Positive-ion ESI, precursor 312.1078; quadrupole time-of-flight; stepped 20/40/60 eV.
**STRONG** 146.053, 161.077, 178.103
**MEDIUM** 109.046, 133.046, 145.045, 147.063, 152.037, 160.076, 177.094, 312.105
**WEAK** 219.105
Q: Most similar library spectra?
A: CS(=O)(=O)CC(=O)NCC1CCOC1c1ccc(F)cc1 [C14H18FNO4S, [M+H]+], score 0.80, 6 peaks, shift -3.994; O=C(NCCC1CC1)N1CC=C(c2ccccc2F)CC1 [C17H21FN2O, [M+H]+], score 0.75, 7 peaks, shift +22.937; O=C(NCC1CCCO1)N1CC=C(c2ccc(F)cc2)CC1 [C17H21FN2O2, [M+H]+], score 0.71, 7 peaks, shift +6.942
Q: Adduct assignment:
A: [M+H-H2O]+
Q: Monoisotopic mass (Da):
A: 329.1097
Q: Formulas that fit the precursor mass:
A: C15H23NO3S2 (-2.6 ppm), C15H20FNO4S (+4.2 ppm), C16H13F2N5O (+6.9 ppm), C9H21Cl2N7O2 (-7.0 ppm); 53 CHNOPSFCl formulas within 10 ppm
Q: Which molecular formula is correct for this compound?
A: C15H20FNO4S
Q: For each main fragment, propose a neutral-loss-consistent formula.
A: 178.103 C11H13FN+; 161.077 C11H10F+; 160.076 C10H10NO+; 152.037 C4H10NO3S+; 146.053 C10H7F+; 145.045 C10H6F+; 133.046 C9H6F+; 109.046 C7H6F+
Q: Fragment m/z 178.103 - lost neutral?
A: C4H6O3S
Q: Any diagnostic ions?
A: 109.046 = fluorobenzyl
Q: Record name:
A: 2-(ethanesulfonyl)-N-{[(2R,3S)-2-(4-fluorophenyl)oxolan-3-yl]methyl}acetamide
Q: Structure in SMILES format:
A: O=C(CS(=O)(=O)CC)NCC1CCOC1c1ccc(F)cc1
